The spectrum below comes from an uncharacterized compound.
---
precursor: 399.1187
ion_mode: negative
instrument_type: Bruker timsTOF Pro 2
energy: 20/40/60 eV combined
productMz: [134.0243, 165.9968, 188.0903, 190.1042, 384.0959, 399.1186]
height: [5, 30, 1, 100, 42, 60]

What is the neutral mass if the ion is [M-H]-? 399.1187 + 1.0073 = 400.1260 Da.
Entry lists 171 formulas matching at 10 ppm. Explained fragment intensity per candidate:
C15H20F4N2O6 +0.6 ppm, 100%
C21H21FN2O3S +0.7 ppm, 100%
C13H17FN8O6 +1.2 ppm, 100%
C19H23F3N2S2 +1.3 ppm, 100%
Coverage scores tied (C21H21FN2O3S, C15H20F4N2O6); formula set to C21H21FN2O3S (+0.7 ppm, RDBE 12).
Working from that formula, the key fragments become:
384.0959 C20H17FN2O3S-, loss of a methyl radical (CH3)
190.1042 C12H13FN-, loss of C9H7NO3S
165.9968 C7H4NO2S-, loss of C14H16FNO
Formula C21H21FN2O3S - structure CS(=O)c1ccc(NC(=O)C(=O)N2CC3(CCCC3)c3c(F)cccc32)cc1.
